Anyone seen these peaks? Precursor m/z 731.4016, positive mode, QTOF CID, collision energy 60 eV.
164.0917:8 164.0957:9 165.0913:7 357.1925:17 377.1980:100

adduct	[2M+Na]+
formula	C17H27FN4O3
smiles	C1COC(C(=O)N(C)CC2CC(F)CN2Cc2cc(C)no2)CN1C
